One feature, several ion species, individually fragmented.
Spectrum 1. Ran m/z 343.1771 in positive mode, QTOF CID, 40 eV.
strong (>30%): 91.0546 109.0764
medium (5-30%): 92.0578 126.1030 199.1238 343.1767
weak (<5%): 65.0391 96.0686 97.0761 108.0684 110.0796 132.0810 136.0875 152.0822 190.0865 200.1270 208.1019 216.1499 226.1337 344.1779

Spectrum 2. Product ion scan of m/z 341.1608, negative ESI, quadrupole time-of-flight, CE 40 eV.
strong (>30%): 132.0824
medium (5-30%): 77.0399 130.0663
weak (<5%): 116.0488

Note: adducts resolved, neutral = 342.1698 from 343.1771 as [M+H]+, 342.1681 from 341.1608 as [M-H]-.
- Formula: C18H22N4O3
- What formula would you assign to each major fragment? from the [M+H]+ precursor, 199.1238 C13H15N2+; 136.0875 C7H10N3+; 126.1030 C6H12N3+; 109.0764 C6H9N2+; 91.0546 C7H7+
- SMILES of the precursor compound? Cn1ccnc1CCNC(=O)C1COCC(=O)N1Cc1ccccc1
